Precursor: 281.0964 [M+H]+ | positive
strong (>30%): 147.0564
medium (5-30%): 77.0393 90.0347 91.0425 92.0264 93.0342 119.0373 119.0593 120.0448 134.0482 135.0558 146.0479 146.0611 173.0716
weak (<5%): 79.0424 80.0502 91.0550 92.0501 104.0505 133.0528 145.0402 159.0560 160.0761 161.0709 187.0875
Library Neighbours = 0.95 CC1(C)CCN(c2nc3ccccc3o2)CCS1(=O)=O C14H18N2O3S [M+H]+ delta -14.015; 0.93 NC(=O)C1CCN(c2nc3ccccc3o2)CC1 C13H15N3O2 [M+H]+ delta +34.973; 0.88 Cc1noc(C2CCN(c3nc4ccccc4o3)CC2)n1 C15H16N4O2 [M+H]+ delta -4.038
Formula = C13H16N2O3S
Fragments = 147.0564 C8H7N2O+; 134.0482 C7H6N2O+; 119.0373 C7H5NO+
Diagnostic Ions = 77.0393 = phenyl
Smiles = CC1CCN(c2nc3ccccc3o2)CCS1(=O)=O
Instrument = Bruker timsTOF Pro 2
Collision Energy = 60 eV
